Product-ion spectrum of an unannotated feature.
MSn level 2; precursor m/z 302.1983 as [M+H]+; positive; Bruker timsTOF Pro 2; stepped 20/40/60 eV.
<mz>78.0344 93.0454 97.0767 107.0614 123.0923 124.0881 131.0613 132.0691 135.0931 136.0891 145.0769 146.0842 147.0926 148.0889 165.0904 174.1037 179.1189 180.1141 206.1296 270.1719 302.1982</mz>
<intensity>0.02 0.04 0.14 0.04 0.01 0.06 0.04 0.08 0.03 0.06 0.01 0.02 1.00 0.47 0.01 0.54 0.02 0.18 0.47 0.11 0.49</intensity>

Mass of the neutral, [M+H]+ basis: 302.1983 - 1.0073 = 301.1910 Da
Tolerance 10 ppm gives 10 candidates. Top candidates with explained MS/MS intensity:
C13H24FN5O2 -1.3 ppm, 39%
C16H23N5O +2.5 ppm, 100%
C14H28N3O2P -3.0 ppm, 35%
C13H27N5OS -8.7 ppm, 32%
The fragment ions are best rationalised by C16H23N5O (delta +2.5 ppm, RDBE 8).
Given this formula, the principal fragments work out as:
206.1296 C11H16N3O+, loss of C5H8N2
180.1141 C9H14N3O+, loss of C7H10N2
174.1037 C10H12N3+, loss of C6H12N2O
148.0889 C8H10N3+, loss of C8H14N2O
147.0926 C9H11N2+, loss of C7H13N3O
Proposed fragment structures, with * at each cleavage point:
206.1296 *C1CC(OC)CN1c1nc(C)cc(C)n1
174.1037 *C1CC(*)N(c2nc(C)cc(C)n2)C1
Spectrum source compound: COC1CC(c2nc(C)c(C)[nH]2)N(c2nc(C)cc(C)n2)C1, C16H23N5O.
